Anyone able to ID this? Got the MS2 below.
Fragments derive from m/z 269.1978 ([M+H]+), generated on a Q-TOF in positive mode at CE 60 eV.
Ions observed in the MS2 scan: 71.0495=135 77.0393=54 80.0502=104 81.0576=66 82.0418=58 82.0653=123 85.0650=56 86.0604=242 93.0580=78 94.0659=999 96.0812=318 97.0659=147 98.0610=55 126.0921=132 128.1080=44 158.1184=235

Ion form [M+H]+; neutral M computed as 269.1978 - 1.0073 = 268.1905.
Within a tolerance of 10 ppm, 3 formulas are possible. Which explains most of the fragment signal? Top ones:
C10H25FN4O3 -2.0 ppm, 48%
C13H24N4O2 +2.2 ppm, 100%
C8H25ClN8 +5.4 ppm, 0%
Highest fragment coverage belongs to C13H24N4O2, which deviates by +2.2 ppm and has RDBE 4.
Fragments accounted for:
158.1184 C8H16NO2+, loss of C5H9N3
126.0921 C7H12NO+, loss of C6H13N3O
97.0659 C6H9O+, loss of C7H16N4O
96.0812 C6H10N+, loss of C7H15N3O2
94.0659 C6H8N+, loss of C7H17N3O2
86.0604 C4H8NO+, loss of C9H17N3O
71.0495 C4H7O+, loss of C9H18N4O
Candidate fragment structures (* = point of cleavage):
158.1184 *CN1CC(OC)CC1COC
This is 4-ethyl-3-{[(2S,4S)-4-methoxy-2-(methoxymethyl)pyrrolidin-1-yl]methyl}-5-methyl-4H-1,2,4-triazole (C13H24N4O2): CCn1c(C)nnc1CN1CC(OC)CC1COC
